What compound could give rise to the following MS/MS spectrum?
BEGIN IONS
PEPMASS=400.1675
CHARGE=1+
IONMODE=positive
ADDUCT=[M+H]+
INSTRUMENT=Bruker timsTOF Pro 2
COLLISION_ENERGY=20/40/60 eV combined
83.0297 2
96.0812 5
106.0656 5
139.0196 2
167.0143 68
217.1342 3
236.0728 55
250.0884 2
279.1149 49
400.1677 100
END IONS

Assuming [M+H]+, subtracting the adduct gives 400.1675 - 1.0073 = 399.1602 Da for the neutral.
116 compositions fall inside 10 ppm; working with C21H22FN3O4 (+2.0 ppm; RDBE 12).
Identify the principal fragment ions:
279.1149 C14H16FN2O3+, loss of C7H7NO
236.0728 C12H11FNO3+, loss of C9H12N2O
167.0143 C8H4FO3+, loss of C13H19N3O
106.0656 C7H8N+, loss of C14H15FN2O4
96.0812 C6H10N+, loss of C15H13FN2O4
Observed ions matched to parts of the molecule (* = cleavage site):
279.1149 *CN1CCC(NC(=O)c2ccc(C(=O)O)cc2F)CC1
167.0143 *C(=O)c1ccc(C(=O)O)cc1F
96.0812 *CN1CCC(*)CC1
Solution: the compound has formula C21H22FN3O4 and SMILES O=C(CN1CCC(NC(=O)c2ccc(C(=O)O)cc2F)CC1)Nc1ccccc1.
